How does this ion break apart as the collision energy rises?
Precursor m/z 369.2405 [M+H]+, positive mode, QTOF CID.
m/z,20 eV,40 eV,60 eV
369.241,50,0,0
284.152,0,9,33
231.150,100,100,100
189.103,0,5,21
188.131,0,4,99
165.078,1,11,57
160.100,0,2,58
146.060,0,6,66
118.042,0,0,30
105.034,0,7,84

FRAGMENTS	284.152 C15H18N5O+, 231.150 C14H19N2O+, 189.103 C11H13N2O+, 188.131 C12H16N2+, 165.078 C7H9N4O+, 160.100 C10H12N2+, 146.060 C9H8NO+, 118.042 C6H4N3+
FORMULA	C20H28N6O
SMILES	CC(C)N1CCN(c2ccc(C(=O)Nc3nnc(C4CC4)n3C)cc2)CC1
NAME	N-(5-cyclopropyl-4-methyl-4H-1,2,4-triazol-3-yl)-4-[4-(propan-2-yl)piperazin-1-yl]benzamide
